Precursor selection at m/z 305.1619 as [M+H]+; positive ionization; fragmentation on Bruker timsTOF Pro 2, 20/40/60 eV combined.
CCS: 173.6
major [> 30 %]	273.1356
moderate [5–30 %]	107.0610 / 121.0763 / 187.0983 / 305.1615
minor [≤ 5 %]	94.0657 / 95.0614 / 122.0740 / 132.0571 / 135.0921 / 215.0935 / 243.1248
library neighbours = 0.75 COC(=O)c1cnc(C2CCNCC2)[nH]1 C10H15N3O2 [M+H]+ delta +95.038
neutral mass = 304.1535
formula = C15H20N4O3
fragments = 273.1356 C14H17N4O2+, 243.1248 C13H15N4O+, 215.0935 C11H11N4O+, 187.0983 C10H11N4+, 135.0921 C8H11N2+, 121.0763 C7H9N2+, 107.0610 C6H7N2+, 95.0614 C5H7N2+
smiles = COCc1nocc1C(=O)N1CCC(c2c[nH]nc2C)CC1
